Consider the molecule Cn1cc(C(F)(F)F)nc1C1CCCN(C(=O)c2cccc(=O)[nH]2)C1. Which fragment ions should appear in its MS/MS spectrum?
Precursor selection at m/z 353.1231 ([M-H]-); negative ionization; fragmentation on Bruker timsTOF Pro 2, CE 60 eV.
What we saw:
Big peaks (> 30 %): 94.0289 | Mid-size peaks (5–30 %): 148.0253; 161.0326 | Small peaks (≤ 5 %): 187.0476; 216.0747; 188.0554; 162.0409; 109.0189
